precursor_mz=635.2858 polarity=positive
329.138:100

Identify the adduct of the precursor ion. [2M+Na]+. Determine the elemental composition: C18H18N4O. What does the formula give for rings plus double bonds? 12. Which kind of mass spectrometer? Bruker timsTOF Pro 2. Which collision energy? 20 eV. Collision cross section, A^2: 256.3.
